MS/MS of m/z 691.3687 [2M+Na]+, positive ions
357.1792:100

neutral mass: 334.1893
formula: C18H26N2O4
fragments: 357.1792 C18H26N2NaO4+
instrument: Bruker timsTOF Pro 2
collision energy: 20 eV
ccs: 267.8
